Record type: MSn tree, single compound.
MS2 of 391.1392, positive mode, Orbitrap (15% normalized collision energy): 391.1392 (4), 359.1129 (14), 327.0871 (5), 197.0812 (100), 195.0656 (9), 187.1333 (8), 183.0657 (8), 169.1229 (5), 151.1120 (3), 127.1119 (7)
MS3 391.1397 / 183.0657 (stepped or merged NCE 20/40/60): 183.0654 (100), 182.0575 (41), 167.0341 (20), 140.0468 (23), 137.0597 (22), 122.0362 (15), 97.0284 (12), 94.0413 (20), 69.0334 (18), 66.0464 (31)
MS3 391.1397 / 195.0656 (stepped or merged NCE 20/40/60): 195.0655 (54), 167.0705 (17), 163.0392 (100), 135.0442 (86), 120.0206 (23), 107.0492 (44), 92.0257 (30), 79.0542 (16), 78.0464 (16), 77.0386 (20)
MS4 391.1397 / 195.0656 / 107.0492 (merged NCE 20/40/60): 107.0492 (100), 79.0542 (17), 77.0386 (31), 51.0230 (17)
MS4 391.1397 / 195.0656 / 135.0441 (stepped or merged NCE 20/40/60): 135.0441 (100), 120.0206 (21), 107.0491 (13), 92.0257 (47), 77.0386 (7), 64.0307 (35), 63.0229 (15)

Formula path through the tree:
C20H23O8+, minus C11H12O4 gives C9H11O4+
C20H23O8+, minus C10H12O4 gives C10H11O4+, minus C3H4O3 gives C7H7O+
C20H23O8+, minus C10H12O4 gives C10H11O4+, minus C2H4O2 gives C8H7O2+
{"adduct": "[M+H]+", "formula": "C20H22O8", "class": "Isoflavanquinones", "np_class": "Shikimates and Phenylpropanoids > Lignans > Dibenzocyclooctadienes lignans", "name": "Abruquinone b", "smiles": "O(C)C1=C(OC)C(=O)C=C(C2COc3c(cc(OC)c(OC)c3OC)C2)C1=O"}
